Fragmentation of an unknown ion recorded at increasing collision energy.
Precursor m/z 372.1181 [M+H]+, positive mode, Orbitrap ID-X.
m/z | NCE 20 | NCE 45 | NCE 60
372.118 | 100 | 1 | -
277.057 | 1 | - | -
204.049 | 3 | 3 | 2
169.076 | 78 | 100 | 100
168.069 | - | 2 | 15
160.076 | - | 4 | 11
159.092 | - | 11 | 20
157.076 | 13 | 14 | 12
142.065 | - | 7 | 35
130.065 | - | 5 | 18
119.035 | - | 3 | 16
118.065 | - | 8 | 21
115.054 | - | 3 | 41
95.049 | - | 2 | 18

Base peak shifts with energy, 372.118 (C17H13F3N7+) first, then 169.076 (C11H9N2+) at the top of the ramp.
Fragments	169.076 C11H9N2+, 159.092 C10H11N2+, 157.076 C10H9N2+, 142.065 C10H8N+, 119.035 C5H3N4+
Formula	C17H12F3N7
Smiles	FC(F)(F)c1nc(N2Cc3cnn(-c4ccccc4)c3C2)c2[nH]cnc2n1
